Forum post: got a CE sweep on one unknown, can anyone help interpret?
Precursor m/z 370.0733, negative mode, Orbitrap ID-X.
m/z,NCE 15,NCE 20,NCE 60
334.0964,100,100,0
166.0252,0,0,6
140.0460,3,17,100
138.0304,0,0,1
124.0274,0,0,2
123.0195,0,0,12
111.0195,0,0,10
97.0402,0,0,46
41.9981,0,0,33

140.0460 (C5H6N3O2-) becomes the base peak at high energy, while 334.0964 (C16H17ClN3O3-) holds that role at low energy.
1. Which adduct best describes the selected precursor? [M+Cl]-
2. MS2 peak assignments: 334.0964 C16H17ClN3O3-; 140.0460 C5H6N3O2-; 123.0195 C5H3N2O2-; 97.0402 C4H5N2O-; 41.9981 CNO-
3. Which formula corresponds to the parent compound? C16H18ClN3O3
4. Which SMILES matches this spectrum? CCCC(C(=O)NCc1cc(=O)[nH]c(=O)[nH]1)c1ccc(Cl)cc1
